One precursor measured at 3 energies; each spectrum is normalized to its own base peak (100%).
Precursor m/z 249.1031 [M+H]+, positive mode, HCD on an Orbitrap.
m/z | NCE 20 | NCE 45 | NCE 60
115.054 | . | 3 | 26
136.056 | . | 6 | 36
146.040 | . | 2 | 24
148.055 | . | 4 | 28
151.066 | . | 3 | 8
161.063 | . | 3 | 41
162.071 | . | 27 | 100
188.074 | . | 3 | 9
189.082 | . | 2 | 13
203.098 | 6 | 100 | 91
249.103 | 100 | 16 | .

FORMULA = C13H13FN2O2
SMILES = Cc1nn(-c2ccc(F)cc2)c(C)c1CC(=O)O
